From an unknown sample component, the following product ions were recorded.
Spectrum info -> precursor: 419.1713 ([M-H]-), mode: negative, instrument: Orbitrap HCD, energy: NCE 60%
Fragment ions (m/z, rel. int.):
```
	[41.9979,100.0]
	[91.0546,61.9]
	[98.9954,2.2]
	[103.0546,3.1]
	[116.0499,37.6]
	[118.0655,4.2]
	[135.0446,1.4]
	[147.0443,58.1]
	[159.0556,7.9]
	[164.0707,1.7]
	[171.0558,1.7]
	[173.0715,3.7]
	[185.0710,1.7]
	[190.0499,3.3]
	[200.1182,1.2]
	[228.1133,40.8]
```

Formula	C23H24N4O4
Smiles	O=C(O)C(Cc1ccccc1)NC(=O)N1CCN(C(=O)c2cc3ccccc3[nH]2)CC1
